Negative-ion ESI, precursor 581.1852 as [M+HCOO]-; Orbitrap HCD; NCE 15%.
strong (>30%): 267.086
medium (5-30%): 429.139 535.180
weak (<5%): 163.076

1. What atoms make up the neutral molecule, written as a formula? C26H32O12
2. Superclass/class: Organic oxygen compounds > Organooxygen compounds > Carbohydrates and carbohydrate conjugates
3. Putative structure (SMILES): CC(=O)OC(C)C(O)(Cc1ccc(O)cc1)C(=O)OCc1ccc(OC2OC(CO)C(O)C(O)C2O)cc1
